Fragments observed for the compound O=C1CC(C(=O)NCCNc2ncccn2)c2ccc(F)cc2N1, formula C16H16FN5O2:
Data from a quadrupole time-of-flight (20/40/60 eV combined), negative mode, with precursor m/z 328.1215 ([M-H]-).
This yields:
{"Mz": [94.041, 134.042, 136.057, 142.029, 146.042, 149.028, 162.036, 164.052, 190.031, 328.122], "i": [4.9, 18.7, 5.1, 3.4, 17.8, 5.8, 35.9, 100.0, 4.6, 75.2], "annotation": ["C4H4N3-", "C8H5FN-", "C8H7FN-", "C9H4NO-", "C9H5FN-", "", "C9H5FNO-", "C9H7FNO-", "C10H5FNO2-", "C16H15FN5O2-"]}
